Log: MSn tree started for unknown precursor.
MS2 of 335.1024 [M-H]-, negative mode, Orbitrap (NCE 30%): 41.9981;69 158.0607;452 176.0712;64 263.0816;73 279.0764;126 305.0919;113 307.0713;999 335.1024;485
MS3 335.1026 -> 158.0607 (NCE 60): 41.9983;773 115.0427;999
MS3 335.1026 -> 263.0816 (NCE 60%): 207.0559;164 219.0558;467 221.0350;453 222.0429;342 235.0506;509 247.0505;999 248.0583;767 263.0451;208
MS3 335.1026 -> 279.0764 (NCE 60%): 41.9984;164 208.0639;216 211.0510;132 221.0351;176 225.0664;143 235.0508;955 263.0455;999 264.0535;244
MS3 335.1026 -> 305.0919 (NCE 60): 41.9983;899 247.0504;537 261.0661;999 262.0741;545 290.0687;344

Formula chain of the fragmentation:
C19H15N2O4- -(C9H7NO3)-> C10H8NO-
C19H15N2O4- -(C3H4O2)-> C16H11N2O2-
C19H15N2O4- -(C3H4O)-> C16H11N2O3-
C19H15N2O4- -(CH2O)-> C18H13N2O3-
1. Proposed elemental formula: C19H16N2O4
2. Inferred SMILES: Cn1cc(C(=O)Nc2ccc3c(c2)OCCO3)c2ccccc2c1=O
3. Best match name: CeMMEC1
